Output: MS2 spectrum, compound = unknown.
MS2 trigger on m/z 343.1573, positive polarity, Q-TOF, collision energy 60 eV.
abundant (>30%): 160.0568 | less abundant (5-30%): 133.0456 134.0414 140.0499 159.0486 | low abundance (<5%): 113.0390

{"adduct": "[M+H]+", "formula": "C18H19FN4O2", "groups": "secondary amine; benzene ring; pyridine; aryl fluoride", "smiles": "Cc1noc(C2CCC(CNCc3ccc(F)c4cccnc34)O2)n1", "name": "[(5-fluoroquinolin-8-yl)methyl]({[(2R,5S)-5-(3-methyl-1,2,4-oxadiazol-5-yl)oxolan-2-yl]methyl})amine"}
